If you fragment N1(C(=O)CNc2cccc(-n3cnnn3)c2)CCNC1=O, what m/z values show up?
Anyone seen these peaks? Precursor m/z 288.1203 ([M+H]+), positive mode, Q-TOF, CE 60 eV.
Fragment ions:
{70.0281, 7%} (C3H4NO+) | {77.0379, 10%} (C6H5+) | {78.0337, 7%} | {87.0544, 8%} (C3H7N2O+) | {90.0351, 56%} (C6H4N+) | {92.0501, 7%} (C6H6N+) | {99.0546, 9%} (C4H7N2O+) | {117.0470, 7%} (C7H5N2+) | {117.0566, 7%} (C8H7N+) | {118.0533, 100%} (C7H6N2+) | {133.0664, 15%} | {134.0688, 8%} | {146.0706, 30%} (C8H8N3+)
Collision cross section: 167.3
